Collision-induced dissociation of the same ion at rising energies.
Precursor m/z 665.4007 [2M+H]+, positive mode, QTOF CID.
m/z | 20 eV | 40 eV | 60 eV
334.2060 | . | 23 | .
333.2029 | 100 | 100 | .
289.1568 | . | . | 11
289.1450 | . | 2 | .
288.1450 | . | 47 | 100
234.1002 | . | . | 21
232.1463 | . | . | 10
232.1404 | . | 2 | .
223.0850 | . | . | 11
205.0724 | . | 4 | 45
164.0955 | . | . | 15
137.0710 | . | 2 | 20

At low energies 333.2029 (C16H25N6O2+) dominates the spectrum; 288.1450 (C14H18N5O2+) does so at high energies.
fragments: 333.2029 C16H25N6O2+, 288.1450 C14H18N5O2+, 234.1002 C10H12N5O2+, 205.0724 C9H9N4O2+, 137.0710 C7H9N2O+
formula: C16H24N6O2
smiles: Cc1cc(Cn2nnc(C(=O)NCC(C3CC3)N(C)C)c2C)on1
